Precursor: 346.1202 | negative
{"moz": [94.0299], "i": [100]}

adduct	[M-H]-
formula	C20H17N3O3
fragments	94.0299 C5H4NO-
rdbe	14
groups	amide, benzene ring, pyridine
smiles	Cc1c(NC(=O)c2cccc(Oc3ccncc3)c2)cccc1C(N)=O
name	2-methyl-3-[3-(pyridin-4-yloxy)benzamido]benzamide
instrument	Bruker timsTOF Pro 2
collision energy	60 eV
ccs	192.6
